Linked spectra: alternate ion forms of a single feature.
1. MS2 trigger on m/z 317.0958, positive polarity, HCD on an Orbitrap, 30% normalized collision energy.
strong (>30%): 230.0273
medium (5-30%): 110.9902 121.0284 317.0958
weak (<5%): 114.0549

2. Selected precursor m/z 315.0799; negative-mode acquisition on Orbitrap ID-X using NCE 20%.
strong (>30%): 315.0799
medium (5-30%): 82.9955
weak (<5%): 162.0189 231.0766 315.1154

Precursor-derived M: 316.0885 from 317.0958 as [M+H]+; 316.0872 from 315.0799 as [M-H]-.
Question: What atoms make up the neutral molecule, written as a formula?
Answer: C16H16N2O3S
Question: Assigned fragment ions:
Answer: from the [M+H]+ precursor, 230.0273 C12H8NO2S+; 110.9902 C5H3OS+
Question: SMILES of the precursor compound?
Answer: O=C(Nc1ccc(C(=O)N2CCOCC2)cc1)c1cccs1
